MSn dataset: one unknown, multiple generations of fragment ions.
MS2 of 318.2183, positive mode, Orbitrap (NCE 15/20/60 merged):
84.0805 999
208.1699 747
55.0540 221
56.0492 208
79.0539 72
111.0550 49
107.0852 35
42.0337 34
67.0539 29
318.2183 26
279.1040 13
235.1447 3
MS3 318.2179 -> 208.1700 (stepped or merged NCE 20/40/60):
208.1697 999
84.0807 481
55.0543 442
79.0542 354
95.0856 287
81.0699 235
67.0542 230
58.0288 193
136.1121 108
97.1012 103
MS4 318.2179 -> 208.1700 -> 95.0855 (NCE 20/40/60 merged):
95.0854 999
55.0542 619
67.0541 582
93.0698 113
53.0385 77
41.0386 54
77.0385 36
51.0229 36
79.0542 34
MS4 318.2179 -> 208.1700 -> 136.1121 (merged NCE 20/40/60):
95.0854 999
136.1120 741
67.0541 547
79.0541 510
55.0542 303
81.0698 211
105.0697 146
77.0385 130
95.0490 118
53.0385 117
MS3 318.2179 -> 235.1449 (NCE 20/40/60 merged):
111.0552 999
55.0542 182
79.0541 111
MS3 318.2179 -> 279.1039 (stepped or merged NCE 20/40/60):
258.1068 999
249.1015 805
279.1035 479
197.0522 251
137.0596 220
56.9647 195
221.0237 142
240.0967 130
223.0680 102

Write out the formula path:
C18H28N3O2+ -(C5H6N2O)-> C13H22NO+ -(C6H11NO)-> C7H11+
C18H28N3O2+ -(C5H6N2O)-> C13H22NO+ -(C4H8O)-> C9H14N+
{"adduct": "[M+H]+", "formula": "C18H27N3O2", "smiles": "Cc1ccc(OC2CCN(C(=O)CCC3CCCC3)CC2)nn1"}
